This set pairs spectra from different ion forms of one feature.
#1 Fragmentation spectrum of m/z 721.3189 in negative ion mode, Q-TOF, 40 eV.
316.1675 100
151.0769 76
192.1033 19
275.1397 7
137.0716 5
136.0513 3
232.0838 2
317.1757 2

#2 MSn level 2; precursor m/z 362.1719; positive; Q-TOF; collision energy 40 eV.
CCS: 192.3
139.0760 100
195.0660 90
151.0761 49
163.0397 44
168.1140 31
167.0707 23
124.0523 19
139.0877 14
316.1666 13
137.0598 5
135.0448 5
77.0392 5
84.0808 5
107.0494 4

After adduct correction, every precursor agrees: 361.1631 from 721.3189 as [2M-H]-, 361.1646 from 362.1719 as [M+H]+.
formula: C18H23N3O5
fragments: from the [M+H]+ precursor, 195.0660 C10H11O4+, 168.1140 C8H14N3O+, 163.0397 C9H7O3+, 151.0761 C9H11O2+, 139.0760 C8H11O2+
smiles: COc1cc(OC)cc(C(C(=O)O)N2CCCC(c3nc(C)no3)C2)c1
